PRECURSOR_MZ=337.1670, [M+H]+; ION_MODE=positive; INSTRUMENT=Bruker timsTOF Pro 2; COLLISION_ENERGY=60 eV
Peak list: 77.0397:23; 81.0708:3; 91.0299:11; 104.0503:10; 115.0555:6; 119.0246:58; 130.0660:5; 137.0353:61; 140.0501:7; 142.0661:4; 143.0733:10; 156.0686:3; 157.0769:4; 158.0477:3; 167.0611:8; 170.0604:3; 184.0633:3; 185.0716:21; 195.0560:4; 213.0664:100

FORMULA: C19H20N4O2
FRAGMENTS: 213.0664 C12H9N2O2+; 185.0716 C11H9N2O+; 143.0733 C10H9N+; 137.0353 C6H5N2O2+; 119.0246 C6H3N2O+; 104.0503 C7H6N+; 91.0299 C5H3N2+; 77.0397 C6H5+
DIAGNOSTIC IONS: 77.0397 = phenyl
RDBE: 12
SMILES: N#CCC1CCN(C(=O)Nc2ccnc(Oc3ccccc3)c2)CC1
